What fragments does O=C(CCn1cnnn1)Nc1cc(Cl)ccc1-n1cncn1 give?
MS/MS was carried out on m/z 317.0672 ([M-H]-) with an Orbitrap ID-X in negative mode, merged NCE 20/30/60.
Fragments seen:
42.009 -> 0.02
69.020 -> 0.61 [CHN4-]
130.041 -> 0.03
166.017 -> 1.00
193.028 -> 0.71 [C8H6ClN4-]
289.060 -> 0.06
317.066 -> 0.54 [C12H10ClN8O-]
